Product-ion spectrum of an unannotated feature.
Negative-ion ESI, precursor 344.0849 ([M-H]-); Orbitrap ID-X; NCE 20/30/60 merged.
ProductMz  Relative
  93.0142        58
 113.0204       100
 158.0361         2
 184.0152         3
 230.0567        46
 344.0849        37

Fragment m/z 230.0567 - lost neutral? C6H4F2
Formula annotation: C17H13F2N3O3
Substructure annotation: ester; amide; benzene ring; pyridine; pyrazole; aryl fluoride
Give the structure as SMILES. N(C(=O)c1c(F)cccc1F)c1ccn2ncc(C(=O)OCC)c2c1
